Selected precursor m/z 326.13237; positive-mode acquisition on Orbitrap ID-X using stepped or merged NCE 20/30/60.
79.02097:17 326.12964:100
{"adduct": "[M+H-H2O]+", "formula": "C18H21N3O2S", "precursor_ion": "C18H20N3OS+"}
